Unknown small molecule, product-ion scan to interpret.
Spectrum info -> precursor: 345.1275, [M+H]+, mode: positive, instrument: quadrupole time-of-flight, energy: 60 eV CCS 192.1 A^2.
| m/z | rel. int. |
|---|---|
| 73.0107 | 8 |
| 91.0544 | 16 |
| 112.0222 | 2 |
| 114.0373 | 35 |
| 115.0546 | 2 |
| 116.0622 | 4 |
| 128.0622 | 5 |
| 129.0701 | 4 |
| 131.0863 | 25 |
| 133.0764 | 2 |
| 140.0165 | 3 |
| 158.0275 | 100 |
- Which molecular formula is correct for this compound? C18H20N2O3S
- Compound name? [(1,2,3,4-tetrahydronaphthalen-1-yl)carbamoyl]methyl 2,4-dimethyl-1,3-thiazole-5-carboxylate
- What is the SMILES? Cc1nc(C)c(C(=O)OCC(=O)NC2CCCc3ccccc32)s1
